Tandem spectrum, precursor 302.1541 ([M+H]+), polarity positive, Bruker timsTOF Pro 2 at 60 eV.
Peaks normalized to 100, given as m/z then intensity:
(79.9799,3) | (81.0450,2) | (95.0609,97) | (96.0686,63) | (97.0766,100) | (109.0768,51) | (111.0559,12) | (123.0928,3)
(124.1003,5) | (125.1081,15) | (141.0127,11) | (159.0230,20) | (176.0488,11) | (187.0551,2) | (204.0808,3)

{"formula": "C13H23N3O3S", "smiles": "CCn1nc(C)c(S(=O)(=O)NC2(C)CCOCC2)c1C"}
